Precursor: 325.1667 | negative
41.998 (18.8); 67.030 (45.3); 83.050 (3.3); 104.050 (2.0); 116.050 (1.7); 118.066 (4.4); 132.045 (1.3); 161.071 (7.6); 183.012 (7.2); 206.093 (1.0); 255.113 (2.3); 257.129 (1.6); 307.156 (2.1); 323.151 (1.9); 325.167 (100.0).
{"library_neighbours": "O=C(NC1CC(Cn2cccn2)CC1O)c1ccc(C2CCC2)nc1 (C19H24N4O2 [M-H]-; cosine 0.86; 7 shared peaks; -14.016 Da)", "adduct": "[M-H]-", "candidate_formulas": "C18H22N4O2 (-0.9 ppm), C10H26N6O4S (+1.1 ppm), C9H24FN8O2P (-1.3 ppm), C11H19FN10O (+3.8 ppm), C15H23FN4O3 (-4.4 ppm); 17 CHNOPSFCl formulas within 5 ppm", "formula": "C18H22N4O2", "fragments": "161.071 C9H9N2O-; 118.066 C8H8N-; 83.050 C5H7O-; 67.030 C3H3N2-; 41.998 CNO-", "diagnostic_ions": "41.998 = cyanate", "smiles": "O=C(NC1CC(Cn2cccn2)CC1O)c1ccnc2c1CCC2", "instrument": "Orbitrap ID-X", "collision_energy": "NCE 20/45/60 merged"}
